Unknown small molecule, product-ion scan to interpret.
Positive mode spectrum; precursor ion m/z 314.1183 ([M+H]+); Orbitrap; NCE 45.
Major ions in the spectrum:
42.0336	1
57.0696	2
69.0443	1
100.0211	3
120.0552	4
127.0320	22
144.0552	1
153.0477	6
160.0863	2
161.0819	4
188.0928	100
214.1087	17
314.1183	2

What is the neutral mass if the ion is [M+H]+? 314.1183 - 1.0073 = 313.1110 Da.
Only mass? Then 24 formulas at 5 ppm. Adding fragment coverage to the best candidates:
C14H15N7S +0.2 ppm, 100%
C13H17ClFN5O +1.5 ppm, 88%
C12H17FN5O2P +2.0 ppm, 98%
C11H16FN7OS -3.5 ppm, 100%
Coverage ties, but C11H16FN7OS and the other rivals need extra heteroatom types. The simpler C14H15N7S is right (+0.2 ppm; RDBE 11).
Going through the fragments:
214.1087 C11H12N5+, loss of C3H4N2S
188.0928 C9H10N5+, loss of C5H6N2S
153.0477 C7H9N2S+, loss of C7H7N5
127.0320 C5H7N2S+, loss of C9H9N5
120.0552 C6H6N3+, loss of C8H10N4S
Observed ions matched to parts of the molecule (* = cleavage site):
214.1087 *CCN(CC*)c1ccc(-n2cccn2)nn1
153.0477 *CCN(CC*)c1nccs1
Compound: c1cnn(-c2ccc(N3CCN(c4nccs4)CC3)nn2)c1; Formula: C14H15N7S
